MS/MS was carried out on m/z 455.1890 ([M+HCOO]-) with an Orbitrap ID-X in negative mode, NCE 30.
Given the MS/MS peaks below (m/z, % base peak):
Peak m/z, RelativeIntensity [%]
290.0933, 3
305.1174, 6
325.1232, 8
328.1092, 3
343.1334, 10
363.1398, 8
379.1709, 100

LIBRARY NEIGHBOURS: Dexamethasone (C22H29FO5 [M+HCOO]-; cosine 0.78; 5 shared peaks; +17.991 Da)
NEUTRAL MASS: 410.1905
CANDIDATE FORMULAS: C22H28F2O5 (+0.8 ppm), C17H29ClF2N4O3 (+2.9 ppm), C21H32ClN2O2P (+4.4 ppm); 56 CHNOPSFCl formulas within 5 ppm
FORMULA: C22H28F2O5
CLASS: Steroids and steroid derivatives / Hydroxysteroids
GROUPS: ketone; alcohol; steroid-type tetracycle
SMILES: CC1CC2C3CC(F)C4=CC(=O)C=CC4(C)C3(F)C(O)CC2(C)C1(O)C(=O)CO
